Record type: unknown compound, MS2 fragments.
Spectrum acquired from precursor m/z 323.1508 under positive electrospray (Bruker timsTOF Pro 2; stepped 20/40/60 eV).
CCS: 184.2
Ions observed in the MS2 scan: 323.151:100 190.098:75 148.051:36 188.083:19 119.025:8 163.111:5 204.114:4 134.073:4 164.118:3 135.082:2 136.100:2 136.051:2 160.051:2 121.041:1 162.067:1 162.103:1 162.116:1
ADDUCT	[M+H]+
PRECURSOR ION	C18H19N4O2+
FRAGMENTS	204.114 C11H14N3O+; 190.098 C10H12N3O+; 188.083 C10H10N3O+; 148.051 C7H6N3O+; 134.073 C7H8N3+; 119.025 C6H3N2O+
FORMULA	C18H18N4O2
RDBE	12
SMILES	O=C(Cc1noc2ccccc12)Nc1ccc(N2CCCC2)nc1
